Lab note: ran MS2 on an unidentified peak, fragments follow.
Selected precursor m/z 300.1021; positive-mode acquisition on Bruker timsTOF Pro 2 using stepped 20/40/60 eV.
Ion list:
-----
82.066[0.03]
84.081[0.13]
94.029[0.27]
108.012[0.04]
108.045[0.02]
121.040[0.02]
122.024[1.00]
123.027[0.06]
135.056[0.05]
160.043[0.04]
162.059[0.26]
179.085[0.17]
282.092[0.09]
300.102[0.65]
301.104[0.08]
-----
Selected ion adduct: [M+H]+. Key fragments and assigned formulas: 179.085 C6H15N2O2S+; 162.059 C6H12NO2S+; 122.024 C6H4NO2+; 94.029 C5H4NO+; 84.081 C5H10N+. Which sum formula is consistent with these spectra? C12H17N3O4S. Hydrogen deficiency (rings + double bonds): 6. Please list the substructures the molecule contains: amide, sulfonamide, pyridine, pyrrolidine. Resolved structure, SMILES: CS(=O)(=O)N1CCC(CNC(=O)c2cccnc2O)C1. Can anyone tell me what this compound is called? 2-hydroxy-N-[(1-methanesulfonylpyrrolidin-3-yl)methyl]pyridine-3-carboxamide.
